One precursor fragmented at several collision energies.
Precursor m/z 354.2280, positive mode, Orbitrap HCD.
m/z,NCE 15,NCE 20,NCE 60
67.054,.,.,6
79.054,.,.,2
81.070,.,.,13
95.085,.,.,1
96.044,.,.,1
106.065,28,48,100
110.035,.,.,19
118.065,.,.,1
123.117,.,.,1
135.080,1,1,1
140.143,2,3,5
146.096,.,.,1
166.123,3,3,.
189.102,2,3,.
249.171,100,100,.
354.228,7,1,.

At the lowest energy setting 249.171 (C13H21N4O+) is the base peak; at the highest, 106.065 (C7H8N+) is.
Name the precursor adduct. [M+H]+. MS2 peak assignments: 249.171 C13H21N4O+; 110.035 C4H4N3O+; 106.065 C7H8N+; 81.070 C6H9+. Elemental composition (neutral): C20H27N5O. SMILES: CC1CCN(C(=O)Nc2ccn(CCc3ccncc3)n2)CC12CCC2.
